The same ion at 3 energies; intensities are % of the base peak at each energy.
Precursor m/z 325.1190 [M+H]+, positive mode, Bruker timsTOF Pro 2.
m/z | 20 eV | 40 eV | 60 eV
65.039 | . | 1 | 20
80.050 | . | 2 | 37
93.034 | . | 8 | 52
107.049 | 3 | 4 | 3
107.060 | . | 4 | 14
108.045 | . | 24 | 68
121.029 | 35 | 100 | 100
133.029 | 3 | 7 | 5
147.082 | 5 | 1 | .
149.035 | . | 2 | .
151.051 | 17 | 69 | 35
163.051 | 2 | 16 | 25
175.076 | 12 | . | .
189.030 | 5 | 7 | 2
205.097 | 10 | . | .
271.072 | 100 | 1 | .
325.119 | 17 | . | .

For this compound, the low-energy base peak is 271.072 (C14H11N2O4+) and the high-energy base peak is 121.029 (C7H5O2+).
MS2 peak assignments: 271.072 C14H11N2O4+; 175.076 C11H11O2+; 151.051 C7H7N2O2+; 121.029 C7H5O2+; 108.045 C6H6NO+; 107.060 C6H7N2+; 93.034 C6H5O+; 65.039 C5H5+
Q: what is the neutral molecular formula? C18H16N2O4
What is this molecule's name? 2-(cyclopropylmethoxy)-N-(2-oxo-2,3-dihydro-1,3-benzoxazol-5-yl)benzamide
Assigned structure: O=C(Nc1ccc2oc(=O)[nH]c2c1)c1ccccc1OCC1CC1
